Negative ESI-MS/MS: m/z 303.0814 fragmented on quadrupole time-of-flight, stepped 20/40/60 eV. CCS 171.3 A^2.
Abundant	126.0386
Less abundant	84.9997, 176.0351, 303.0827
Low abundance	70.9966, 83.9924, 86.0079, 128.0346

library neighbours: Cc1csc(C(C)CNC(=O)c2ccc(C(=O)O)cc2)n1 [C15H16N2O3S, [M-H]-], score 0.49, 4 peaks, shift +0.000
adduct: [M-H]-
formula: C15H16N2O3S
groups: carboxylic acid; amide; benzene ring; thiazole
smiles: CCc1nc(CC(=O)Nc2ccc(C)c(C(=O)O)c2)cs1
name: 5-[2-(2-ethyl-1,3-thiazol-4-yl)acetamido]-2-methylbenzoic acid
